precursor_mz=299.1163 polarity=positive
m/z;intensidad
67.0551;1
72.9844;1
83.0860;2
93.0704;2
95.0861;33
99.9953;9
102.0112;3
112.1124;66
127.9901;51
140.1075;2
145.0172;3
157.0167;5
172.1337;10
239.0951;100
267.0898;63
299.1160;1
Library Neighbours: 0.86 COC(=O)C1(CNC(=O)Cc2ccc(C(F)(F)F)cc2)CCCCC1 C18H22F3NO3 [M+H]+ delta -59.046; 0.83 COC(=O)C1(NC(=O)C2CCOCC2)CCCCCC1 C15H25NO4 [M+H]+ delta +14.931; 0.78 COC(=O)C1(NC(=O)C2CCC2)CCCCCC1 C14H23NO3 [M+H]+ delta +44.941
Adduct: [M+H]+
Neutral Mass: 298.1084
Formula: C14H19ClN2O3
Rdbe: 6
Smiles: COC(=O)C1(CNC(=O)c2cc(Cl)c[nH]2)CCCCC1
Instrument: Bruker timsTOF Pro 2
Collision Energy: stepped 20/40/60 eV
Ccs: 169.5
